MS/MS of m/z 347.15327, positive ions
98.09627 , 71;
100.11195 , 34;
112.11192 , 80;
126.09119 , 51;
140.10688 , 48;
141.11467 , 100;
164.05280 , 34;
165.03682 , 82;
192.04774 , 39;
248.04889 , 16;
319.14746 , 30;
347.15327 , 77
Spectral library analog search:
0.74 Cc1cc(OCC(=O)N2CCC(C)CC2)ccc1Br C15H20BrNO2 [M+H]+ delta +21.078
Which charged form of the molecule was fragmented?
[M+H]+
Enter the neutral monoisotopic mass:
346.1463
Identify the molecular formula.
C17H22N4O2S
Composition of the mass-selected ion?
C17H23N4O2S+
Tentative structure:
CC1CCN(C(=O)Cn2nnc3sc4c(c3c2=O)CCCC4)CC1
MS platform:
Orbitrap ID-X
Which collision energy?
NCE 20%
